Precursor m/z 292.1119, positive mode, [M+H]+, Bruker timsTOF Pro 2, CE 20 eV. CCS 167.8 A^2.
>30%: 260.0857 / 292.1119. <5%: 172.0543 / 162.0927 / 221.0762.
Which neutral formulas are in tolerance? C14H17N3O2S (+1.6 ppm), C12H22NO3PS (-4.0 ppm), C13H22ClNO2S (-4.7 ppm), C14H14FN3O3 (+9.3 ppm); 36 CHNOPSFCl formulas within 10 ppm
Provide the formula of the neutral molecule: C14H17N3O2S
Note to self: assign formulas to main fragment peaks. 260.0857 C13H14N3OS+
Which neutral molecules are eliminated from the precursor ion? CH4O (methanol) to 260.0857
From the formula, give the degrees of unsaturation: 8
Anyone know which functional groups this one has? methoxy; benzene ring; morpholine
Annotation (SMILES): COCc1nsc(N2CCOC(c3ccccc3)C2)n1
